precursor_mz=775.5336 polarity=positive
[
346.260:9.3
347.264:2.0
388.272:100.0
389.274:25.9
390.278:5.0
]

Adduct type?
[2M+H]+
Top-ranked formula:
C21H33N5O2
Elemental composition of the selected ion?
C42H67N10O4+
Annotate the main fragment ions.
388.272 C21H34N5O2+; 346.260 C19H32N5O+
Structure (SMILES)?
CC(=O)N1CCN(c2nnc(C3CC3)n2CC2CCCO2)CC12CCCCC2
MS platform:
Bruker timsTOF Pro 2
Collision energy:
40 eV
CCS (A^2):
280.9
